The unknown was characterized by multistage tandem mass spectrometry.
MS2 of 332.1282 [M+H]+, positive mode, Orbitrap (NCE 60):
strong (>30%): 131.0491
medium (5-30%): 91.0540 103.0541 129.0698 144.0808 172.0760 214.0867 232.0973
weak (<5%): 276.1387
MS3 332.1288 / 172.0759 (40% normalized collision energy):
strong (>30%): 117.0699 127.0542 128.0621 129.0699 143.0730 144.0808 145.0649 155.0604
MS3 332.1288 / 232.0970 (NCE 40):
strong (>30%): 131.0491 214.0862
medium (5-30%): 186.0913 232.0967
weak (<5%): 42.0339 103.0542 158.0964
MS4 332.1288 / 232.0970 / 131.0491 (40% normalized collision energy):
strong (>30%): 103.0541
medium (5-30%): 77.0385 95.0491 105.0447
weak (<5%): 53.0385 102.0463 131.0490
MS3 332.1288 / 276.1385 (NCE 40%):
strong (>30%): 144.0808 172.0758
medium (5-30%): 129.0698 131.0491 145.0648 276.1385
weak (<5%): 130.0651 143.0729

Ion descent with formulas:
C21H18NO3+, minus C10H8O2 gives C11H10NO+
C21H18NO3+, minus C2O2 gives C19H18NO+
Formula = C21H17NO3
Smiles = O=C1CC(c2ccccc2)Cc2[nH]c(=O)c(-c3ccccc3)c(O)c21
